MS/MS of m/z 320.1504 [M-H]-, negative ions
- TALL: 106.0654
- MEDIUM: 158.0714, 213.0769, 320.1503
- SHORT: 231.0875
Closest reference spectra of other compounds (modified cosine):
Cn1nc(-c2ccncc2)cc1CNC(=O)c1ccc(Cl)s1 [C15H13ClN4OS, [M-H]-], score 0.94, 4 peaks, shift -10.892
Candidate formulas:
C12H24ClN5O3 (+2.8 ppm), C18H19N5O (-4.0 ppm), C12H23F4NO4 (+4.2 ppm), C18H24FNOS (+4.4 ppm); 14 CHNOPSFCl formulas within 5 ppm
Which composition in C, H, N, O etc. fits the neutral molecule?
C18H19N5O
Exercise: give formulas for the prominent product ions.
213.0769 C11H9N4O-, 158.0714 C9H8N3-, 106.0654 C7H8N-
From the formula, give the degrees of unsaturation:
12
Molecular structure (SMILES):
C(NC(=O)Nc1ccccc1C)c1cc(-c2ccncc2)nn1C
Which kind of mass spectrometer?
Orbitrap ID-X
Collision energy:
NCE 20%
